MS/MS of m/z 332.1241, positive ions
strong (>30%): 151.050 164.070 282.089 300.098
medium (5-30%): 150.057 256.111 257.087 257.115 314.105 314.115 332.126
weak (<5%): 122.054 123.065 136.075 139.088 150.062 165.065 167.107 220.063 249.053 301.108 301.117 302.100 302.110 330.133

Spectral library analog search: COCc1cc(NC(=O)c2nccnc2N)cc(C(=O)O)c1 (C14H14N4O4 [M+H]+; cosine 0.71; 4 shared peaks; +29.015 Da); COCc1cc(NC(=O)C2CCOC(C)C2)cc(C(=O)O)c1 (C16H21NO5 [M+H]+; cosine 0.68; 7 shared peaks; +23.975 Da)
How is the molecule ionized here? [M+H]+
Exact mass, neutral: 331.1168
What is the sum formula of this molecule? C16H17N3O5
Which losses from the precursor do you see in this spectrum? H2O (water) to 314.115, CH4O (methanol) to 300.098
In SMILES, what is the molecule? c1(C(=O)O)cc(COC)cc(NC(=O)c2c(C)c(C)n[nH]c2=O)c1
Instrument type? Bruker timsTOF Pro 2
Energy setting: 20 eV
CCS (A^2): 174.4
